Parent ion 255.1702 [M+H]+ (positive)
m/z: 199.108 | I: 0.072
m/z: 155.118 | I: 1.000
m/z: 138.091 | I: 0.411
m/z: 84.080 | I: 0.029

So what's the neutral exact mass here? 254.1630. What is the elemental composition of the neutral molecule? C13H22N2O3. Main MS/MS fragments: 199.108 C9H15N2O3+, 155.118 C8H15N2O+, 138.091 C8H12NO+. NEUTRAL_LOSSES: C4H8 (butene) to 199.108; C5H8O2 (a Boc group, as isobutene + CO2) to 155.118. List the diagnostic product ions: 84.080 = tetrahydropyridinium (piperidine type). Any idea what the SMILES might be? C=CC(=O)N1CCCC(NC(=O)OC(C)(C)C)C1. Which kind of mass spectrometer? Orbitrap ID-X. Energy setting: NCE 20%.
